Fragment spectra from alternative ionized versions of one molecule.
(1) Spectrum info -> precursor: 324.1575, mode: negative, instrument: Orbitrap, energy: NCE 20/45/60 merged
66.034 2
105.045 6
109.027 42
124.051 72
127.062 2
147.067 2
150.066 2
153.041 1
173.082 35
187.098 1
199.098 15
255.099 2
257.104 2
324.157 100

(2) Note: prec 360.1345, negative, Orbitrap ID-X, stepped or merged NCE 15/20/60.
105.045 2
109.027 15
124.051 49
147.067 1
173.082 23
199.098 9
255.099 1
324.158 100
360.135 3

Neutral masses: 325.1648 from 324.1575 as [M-H]-, 325.1651 from 360.1345 as [M+Cl]-.
Formula	C16H19N7O
Fragments	from the [M-H]- precursor, 199.098 C11H11N4-, 173.082 C9H9N4-, 124.051 C5H6N3O-, 105.045 C6H5N2-
Smiles	COc1cc(N2CCN(c3ncnc4cc(C)[nH]c34)CC2)ncn1
Name	4-methoxy-6-(4-{6-methyl-5H-pyrrolo[3,2-d]pyrimidin-4-yl}piperazin-1-yl)pyrimidine
